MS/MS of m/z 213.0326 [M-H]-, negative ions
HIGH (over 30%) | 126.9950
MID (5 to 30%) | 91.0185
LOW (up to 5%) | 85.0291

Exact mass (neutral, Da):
214.0397
Formula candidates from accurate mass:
C10H11ClO3 (+1.0 ppm), C5H8F2N2O5 (-1.2 ppm), C6H12FO5P (-3.6 ppm), C7H12ClFO4 (-4.4 ppm), C5H12Cl2N4O (+5.0 ppm); 10 CHNOPSFCl formulas within 5 ppm
Elemental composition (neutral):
C10H11ClO3
Chemical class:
Phenoxyacetic acid derivatives
Proposed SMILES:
CC(C)(Oc1ccc(Cl)cc1)C(=O)O
Putative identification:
clofibric acid
Instrument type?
Orbitrap ID-X
CE:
60% (normalized)
